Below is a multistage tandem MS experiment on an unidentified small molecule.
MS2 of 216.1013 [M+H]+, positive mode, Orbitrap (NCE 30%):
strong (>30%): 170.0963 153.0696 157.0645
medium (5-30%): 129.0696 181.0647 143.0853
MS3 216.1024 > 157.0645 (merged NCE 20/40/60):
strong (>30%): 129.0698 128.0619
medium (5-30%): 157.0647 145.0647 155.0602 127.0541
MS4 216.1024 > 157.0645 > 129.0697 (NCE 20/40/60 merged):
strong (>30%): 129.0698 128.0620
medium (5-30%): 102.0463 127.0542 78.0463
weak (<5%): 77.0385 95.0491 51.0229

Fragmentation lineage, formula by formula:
C13H14NO2+ -(C2H5NO)-> C11H9O+ -(CO)-> C10H9+
- Neutral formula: C13H13NO2
- Which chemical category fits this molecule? Naphthalenes
- Identify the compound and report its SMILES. NC(Cc1ccc2ccccc2c1)C(=O)O
- Title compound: 3-(2-Naphthyl)-L-alanine
